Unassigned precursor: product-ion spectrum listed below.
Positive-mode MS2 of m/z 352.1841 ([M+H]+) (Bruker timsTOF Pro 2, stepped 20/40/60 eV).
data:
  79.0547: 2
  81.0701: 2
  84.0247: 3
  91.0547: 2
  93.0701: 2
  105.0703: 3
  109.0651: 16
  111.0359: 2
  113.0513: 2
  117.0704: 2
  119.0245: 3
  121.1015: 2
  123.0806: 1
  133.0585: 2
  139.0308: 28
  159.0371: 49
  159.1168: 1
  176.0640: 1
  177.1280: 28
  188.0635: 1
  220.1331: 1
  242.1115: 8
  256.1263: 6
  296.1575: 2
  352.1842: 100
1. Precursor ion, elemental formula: C18H24F2N3O2+
2. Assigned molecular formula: C18H23F2N3O2
3. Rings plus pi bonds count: 8
4. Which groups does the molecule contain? amide, furan, pyrazole
5. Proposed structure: CCc1ccc(C2CCCCCN2C(=O)c2ccnn2CC(F)F)o1
